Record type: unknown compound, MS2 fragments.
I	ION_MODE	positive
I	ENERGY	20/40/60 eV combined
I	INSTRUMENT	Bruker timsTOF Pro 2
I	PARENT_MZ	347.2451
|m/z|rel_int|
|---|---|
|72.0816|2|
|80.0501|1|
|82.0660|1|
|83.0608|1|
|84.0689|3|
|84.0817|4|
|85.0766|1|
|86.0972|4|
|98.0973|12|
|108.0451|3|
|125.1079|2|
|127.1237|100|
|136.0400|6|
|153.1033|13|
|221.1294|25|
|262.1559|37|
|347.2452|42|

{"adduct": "[M+H]+", "neutral_mass": "346.2369", "precursor_ion": "C19H31N4O2+", "fragments": "262.1559 C14H20N3O2+, 221.1294 C12H17N2O2+, 127.1237 C7H15N2+", "neutral_losses": "C5H11N (piperidine) to 262.1559", "diagnostic_ions": "84.0817 = tetrahydropyridinium (piperidine type)", "formula": "C19H30N4O2", "rdbe": "7", "groups": "tertiary amine; urea; piperidine; piperazine; furan", "smiles": "O=C(NCC(c1ccco1)N1CCCCC1)N1CCN(C2CC2)CC1"}
